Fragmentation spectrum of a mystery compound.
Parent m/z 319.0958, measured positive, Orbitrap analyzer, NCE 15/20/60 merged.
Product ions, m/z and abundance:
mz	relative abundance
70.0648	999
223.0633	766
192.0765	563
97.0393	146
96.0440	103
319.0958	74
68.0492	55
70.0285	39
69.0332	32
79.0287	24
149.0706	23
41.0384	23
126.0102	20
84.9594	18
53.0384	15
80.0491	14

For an [M+H]+ ion, the uncharged species has mass 319.0958 - 1.0073 = 318.0885 Da.
formula_candidates=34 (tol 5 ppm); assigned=C15H15ClN4O2; error=+0.5 ppm; rdbe=10
Fragment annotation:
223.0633 C11H12ClN2O+, loss of C4H4N2O
192.0765 C9H10N3O2+, loss of C6H6ClN
97.0393 C4H5N2O+, loss of C11H11ClN2O
96.0440 C5H6NO+, loss of C10H10ClN3O
70.0648 C4H8N+, loss of C11H8ClN3O2; pyrrolinium (proline/pyrrolidine immonium)
70.0285 C3H4NO+, loss of C12H12ClN3O
68.0492 C4H6N+, loss of C11H10ClN3O2
Interpreted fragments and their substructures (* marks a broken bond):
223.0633 *C1CCN(C(=O)Nc2ccc(Cl)cc2)C1
192.0765 *C(=O)N1CCC(Oc2ccncn2)C1
97.0393 *Oc1ccncn1
96.0440 *C(=O)N1CCC(*)C1
Identification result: N-(4-chlorophenyl)-3-(pyrimidin-4-yloxy)pyrrolidine-1-carboxamide (C15H15ClN4O2) with SMILES O=C(Nc1ccc(Cl)cc1)N1CCC(Oc2ccncn2)C1.
